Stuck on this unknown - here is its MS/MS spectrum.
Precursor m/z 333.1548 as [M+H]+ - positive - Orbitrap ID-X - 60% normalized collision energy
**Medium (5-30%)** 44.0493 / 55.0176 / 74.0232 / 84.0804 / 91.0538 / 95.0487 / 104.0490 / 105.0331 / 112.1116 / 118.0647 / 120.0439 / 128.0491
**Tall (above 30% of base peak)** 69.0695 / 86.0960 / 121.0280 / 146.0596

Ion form [M+H]+; neutral M computed as 333.1548 - 1.0073 = 332.1475.
Accurate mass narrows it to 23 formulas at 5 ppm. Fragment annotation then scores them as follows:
C10H21N8O3P +0.3 ppm, 97%
C14H22F2N4OS -2.2 ppm, 83%
C16H20N4O4 -2.8 ppm, 100%
C15H23F2N2O2P +3.0 ppm, 97%
C14H19F3N4O2 +4.6 ppm, 97%
Rather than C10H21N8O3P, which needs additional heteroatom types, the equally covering C16H20N4O4 is selected (-2.8 ppm, RDBE 9).
What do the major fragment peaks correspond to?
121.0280 C7H5O2+, loss of C9H16N4O2
86.0960 C5H12N+, loss of C11H9N3O4; leucine/isoleucine immonium
84.0804 C5H10N+, loss of C11H11N3O4
69.0695 C5H9+, loss of C11H12N4O4
44.0493 C2H6N+, loss of C14H15N3O4
Interpreted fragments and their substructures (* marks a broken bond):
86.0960 *NC(*)C(C)CC
84.0804 *NC(*)C(C)CC
69.0695 *C(*)C(C)CC
Everything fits EiM07-17605, C16H20N4O4, SMILES CCC(C)C(NC(=O)C(C)n1nnc2ccccc2c1=O)C(=O)O.
